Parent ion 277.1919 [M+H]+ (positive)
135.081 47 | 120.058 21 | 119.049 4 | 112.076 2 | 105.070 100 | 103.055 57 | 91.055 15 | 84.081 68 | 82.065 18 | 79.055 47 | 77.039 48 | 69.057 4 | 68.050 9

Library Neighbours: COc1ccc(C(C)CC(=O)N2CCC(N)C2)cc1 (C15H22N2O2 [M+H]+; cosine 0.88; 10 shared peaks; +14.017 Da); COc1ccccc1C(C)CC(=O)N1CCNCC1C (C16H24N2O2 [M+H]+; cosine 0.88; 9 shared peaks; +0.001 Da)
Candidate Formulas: C9H24N8S (+0.6 ppm), C16H24N2O2 (+3.1 ppm), C15H29ClO2 (-3.6 ppm), C13H28N2O2S (-9.1 ppm); 8 CHNOPSFCl formulas within 10 ppm
Formula: C16H24N2O2
Precursor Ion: C16H25N2O2+
Fragments: 105.070 C8H9+, 103.055 C8H7+, 84.081 C5H10N+
Groups: amide, methoxy, secondary amine, benzene ring, pyrrolidine
Smiles: COc1ccccc1CCN(C)C(=O)C1(C)CCNC1
Name: N-[2-(2-methoxyphenyl)ethyl]-N,3-dimethylpyrrolidine-3-carboxamide
Instrument: Bruker timsTOF Pro 2
Collision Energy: 60 eV
Ccs: 163.2
